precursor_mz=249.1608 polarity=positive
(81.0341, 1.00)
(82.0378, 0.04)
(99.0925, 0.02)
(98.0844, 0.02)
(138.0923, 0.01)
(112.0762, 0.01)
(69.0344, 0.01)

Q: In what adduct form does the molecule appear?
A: [M+H]+
Q: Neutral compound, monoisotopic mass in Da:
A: 248.1525
Q: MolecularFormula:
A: C14H20N2O2
Q: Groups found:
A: amide; tertiary amine; furan
Q: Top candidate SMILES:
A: O=C(C1CC1)N1CCCN(Cc2ccco2)CC1
Q: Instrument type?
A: Bruker timsTOF Pro 2
Q: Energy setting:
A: 40 eV
